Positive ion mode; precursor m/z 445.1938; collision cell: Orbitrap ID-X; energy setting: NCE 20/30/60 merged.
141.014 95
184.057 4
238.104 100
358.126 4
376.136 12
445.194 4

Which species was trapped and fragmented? [M+H]+
Anyone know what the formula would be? C24H26F2N2O4
Q: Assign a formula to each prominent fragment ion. 358.126 C20H18F2NO3+, 238.104 C13H14F2NO+, 184.057 C9H8F2NO+, 141.014 C7H3F2O+
Precursor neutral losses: C4H9NO (morpholine) to 358.126
Report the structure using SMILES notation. O=C(c1ccc(OCC2CCCN(C(=O)c3ccc(F)c(F)c3)C2)cc1)N1CCOCC1
